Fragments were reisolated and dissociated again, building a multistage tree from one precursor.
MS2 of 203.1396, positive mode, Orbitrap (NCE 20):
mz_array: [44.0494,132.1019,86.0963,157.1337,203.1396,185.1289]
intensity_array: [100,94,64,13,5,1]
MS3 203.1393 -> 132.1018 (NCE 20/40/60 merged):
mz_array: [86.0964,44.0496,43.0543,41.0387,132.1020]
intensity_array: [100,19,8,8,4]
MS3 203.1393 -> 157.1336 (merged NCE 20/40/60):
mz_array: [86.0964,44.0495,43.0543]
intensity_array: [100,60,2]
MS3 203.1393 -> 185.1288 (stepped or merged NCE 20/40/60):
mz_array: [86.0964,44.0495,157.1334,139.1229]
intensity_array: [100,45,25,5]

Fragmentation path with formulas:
C9H19N2O3+ -(C3H5NO)-> C6H14NO2+
C9H19N2O3+ -(CH2O2)-> C8H17N2O+
C9H19N2O3+ -(H2O)-> C9H17N2O2+
ADDUCT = [M+H]+
FORMULA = C9H18N2O3
SMILES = C(C(C)C)C(NC(=O)C(C)N)C(=O)O
NAME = l-alanyl-l-leucine
REPORTED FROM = Streptomyces chrestomyceticus, Panax ginseng
